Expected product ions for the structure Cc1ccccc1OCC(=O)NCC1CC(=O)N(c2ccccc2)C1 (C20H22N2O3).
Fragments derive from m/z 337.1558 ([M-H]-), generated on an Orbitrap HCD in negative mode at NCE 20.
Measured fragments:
s, over 30%: 337.1550, 279.1493
m, 5 to 30%: 107.0497, 164.0708, 200.0710
w, up to 5%: 106.0660
